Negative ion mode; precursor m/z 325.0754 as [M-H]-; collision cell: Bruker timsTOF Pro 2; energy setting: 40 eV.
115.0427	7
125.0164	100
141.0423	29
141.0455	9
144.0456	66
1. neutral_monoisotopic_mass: 326.0822
2. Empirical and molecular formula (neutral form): C18H15ClN2O2
3. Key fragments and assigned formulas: 144.0456 C9H6NO-; 141.0455 C9H5N2-; 125.0164 C7H6Cl-
4. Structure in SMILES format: Clc1ccc(CCNC(=O)c2ccc(-c3cnco3)cc2)cc1
